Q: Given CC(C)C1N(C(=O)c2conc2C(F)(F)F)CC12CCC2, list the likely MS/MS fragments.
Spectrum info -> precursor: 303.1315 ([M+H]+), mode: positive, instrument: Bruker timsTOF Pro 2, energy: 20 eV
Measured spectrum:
strong (>30%): 81.0702 [C6H9+] 123.1171 [C9H15+] 303.1321 [C14H18F3N2O2+]
medium (5-30%): 67.0548 [C5H7+] 95.0856 [C7H11+] 163.9959 [C5HF3NO2+] 181.0226 [C5H4F3N2O2+] 193.0226 [C6H4F3N2O2+]
